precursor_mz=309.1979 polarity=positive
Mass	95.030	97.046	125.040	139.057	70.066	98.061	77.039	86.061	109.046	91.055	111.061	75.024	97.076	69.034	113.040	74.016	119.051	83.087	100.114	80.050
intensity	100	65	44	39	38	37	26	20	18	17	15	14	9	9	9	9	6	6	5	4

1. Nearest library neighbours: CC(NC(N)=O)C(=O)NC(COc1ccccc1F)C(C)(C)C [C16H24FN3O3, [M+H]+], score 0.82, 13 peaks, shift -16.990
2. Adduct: [M+H]+
3. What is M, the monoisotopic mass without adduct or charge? 308.1900
4. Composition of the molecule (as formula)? C17H25FN2O2
5. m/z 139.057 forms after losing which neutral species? C9H18N2O
6. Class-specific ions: 109.046 = fluorobenzyl; 70.066 = pyrrolinium (proline/pyrrolidine immonium)
7. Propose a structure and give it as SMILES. CC(C)(C)C(COc1ccccc1F)NC(=O)C1CCNC1
8. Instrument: Bruker timsTOF Pro 2
9. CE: 60 eV
10. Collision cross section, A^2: 178.8
